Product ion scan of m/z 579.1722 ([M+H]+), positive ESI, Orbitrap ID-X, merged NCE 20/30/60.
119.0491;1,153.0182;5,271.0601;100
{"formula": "C27H30O14", "class": "Flavonoids / Flavonoid glycosides", "groups": "phenol; alcohol; glycoside; benzene ring", "smiles": "C1(O)C(O)C(C)OC(Oc2ccc(-c3cc(=O)c4c(O)cc(OC5OC(CO)C(O)C(O)C5O)cc4o3)cc2)C1O"}
